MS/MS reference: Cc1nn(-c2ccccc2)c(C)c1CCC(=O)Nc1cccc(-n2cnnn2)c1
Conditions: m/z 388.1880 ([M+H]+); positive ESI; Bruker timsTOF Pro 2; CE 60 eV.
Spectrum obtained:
Big peaks: 143.074 144.082 185.108
Mid-size peaks: 77.040 103.055 115.055 117.071 118.066 127.056 128.051 169.077 170.085
Collision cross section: 187.2
